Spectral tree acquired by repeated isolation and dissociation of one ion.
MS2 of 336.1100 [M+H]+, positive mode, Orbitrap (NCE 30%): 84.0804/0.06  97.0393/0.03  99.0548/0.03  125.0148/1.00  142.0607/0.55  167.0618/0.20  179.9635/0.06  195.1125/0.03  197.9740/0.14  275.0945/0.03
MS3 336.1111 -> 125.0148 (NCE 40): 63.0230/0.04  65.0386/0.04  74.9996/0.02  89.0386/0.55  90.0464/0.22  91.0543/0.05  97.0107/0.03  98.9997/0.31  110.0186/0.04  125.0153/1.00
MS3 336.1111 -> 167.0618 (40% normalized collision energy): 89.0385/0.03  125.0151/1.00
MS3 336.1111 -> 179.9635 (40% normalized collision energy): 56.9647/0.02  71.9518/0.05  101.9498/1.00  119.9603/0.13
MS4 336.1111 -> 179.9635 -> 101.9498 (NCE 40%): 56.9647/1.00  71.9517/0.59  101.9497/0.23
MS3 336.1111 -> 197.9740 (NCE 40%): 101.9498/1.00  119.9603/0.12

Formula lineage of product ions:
C16H19ClN3O3+ -(C9H13N3O3)-> C7H6Cl+
C16H19ClN3O3+ -(C6H7N3O3)-> C10H12Cl+
What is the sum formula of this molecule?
C16H18ClN3O3
Annotated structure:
CCCC(C(=O)NCc1cc(=O)[nH]c(=O)[nH]1)c1ccc(Cl)cc1
